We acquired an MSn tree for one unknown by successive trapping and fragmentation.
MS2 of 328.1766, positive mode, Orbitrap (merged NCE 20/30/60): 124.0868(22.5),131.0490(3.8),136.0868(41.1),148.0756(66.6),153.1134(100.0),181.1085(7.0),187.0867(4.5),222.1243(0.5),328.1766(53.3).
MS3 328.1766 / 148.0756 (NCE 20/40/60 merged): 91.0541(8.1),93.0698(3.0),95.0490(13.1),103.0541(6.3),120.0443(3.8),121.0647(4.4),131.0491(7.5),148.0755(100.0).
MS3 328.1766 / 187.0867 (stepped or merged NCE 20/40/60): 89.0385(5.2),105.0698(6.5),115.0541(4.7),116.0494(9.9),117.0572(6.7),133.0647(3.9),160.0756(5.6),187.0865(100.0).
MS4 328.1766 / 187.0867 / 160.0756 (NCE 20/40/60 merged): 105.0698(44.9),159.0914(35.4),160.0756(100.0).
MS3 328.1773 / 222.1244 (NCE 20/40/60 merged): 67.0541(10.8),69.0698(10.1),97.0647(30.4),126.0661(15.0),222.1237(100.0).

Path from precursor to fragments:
C17H22N5O2+, minus C8H12N4O gives C9H10NO+
C17H22N5O2+, minus C6H11N3O gives C11H11N2O+, minus CHN gives C10H10NO+
adduct: [M+H]+
formula: C17H21N5O2
smiles: O=C(NCc1nnc2n1CCCC2)C1NCCOc2ccccc21
